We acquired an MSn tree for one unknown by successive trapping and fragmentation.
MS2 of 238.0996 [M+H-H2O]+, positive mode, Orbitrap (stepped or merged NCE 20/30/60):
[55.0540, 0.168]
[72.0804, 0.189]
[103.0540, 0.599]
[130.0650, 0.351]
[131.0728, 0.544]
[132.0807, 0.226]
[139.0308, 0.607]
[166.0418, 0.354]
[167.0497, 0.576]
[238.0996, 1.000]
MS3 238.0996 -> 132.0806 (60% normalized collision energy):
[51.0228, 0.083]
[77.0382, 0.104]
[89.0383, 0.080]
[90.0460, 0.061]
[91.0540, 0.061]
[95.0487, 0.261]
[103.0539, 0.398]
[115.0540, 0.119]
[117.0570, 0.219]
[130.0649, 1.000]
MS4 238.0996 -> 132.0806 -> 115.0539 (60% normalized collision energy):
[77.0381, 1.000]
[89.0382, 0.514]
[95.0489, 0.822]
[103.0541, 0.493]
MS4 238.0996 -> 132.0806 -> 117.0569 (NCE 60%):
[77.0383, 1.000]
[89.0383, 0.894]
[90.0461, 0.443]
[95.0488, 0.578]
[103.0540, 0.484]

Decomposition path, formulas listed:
C13H17ClNO+ -(C4H7ClO)-> C9H10N+ -(H3N)-> C9H7+
C13H17ClNO+ -(C4H7ClO)-> C9H10N+ -(CH3)-> C8H7N+
Q: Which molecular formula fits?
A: C13H18ClNO2
Q: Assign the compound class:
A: Organoheterocyclic compounds / Oxazinanes
Q: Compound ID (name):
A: Radafaxine
Q: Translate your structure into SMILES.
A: CC1NC(C)(C)COC1(O)c1cccc(Cl)c1
